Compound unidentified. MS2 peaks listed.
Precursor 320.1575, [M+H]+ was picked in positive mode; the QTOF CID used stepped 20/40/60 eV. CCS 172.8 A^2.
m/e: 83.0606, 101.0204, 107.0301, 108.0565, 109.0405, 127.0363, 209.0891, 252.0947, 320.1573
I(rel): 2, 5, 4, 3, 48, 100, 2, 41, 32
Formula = C17H19F2N3O
Smiles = Cn1cc(C(=O)N(Cc2cc(F)ccc2F)C2CCCC2)cn1
